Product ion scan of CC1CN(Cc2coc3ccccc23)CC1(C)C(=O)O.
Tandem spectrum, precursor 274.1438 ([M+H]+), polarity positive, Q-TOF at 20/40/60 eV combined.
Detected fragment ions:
> pk 77.0396 13 [C6H5+]
> pk 103.0548 18 [C8H7+]
> pk 131.0498 100 [C9H7O+]
> pk 142.0870 4 [C7H12NO2+]
> pk 274.1445 13 [C16H20NO3+]
CCS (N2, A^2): 163.0
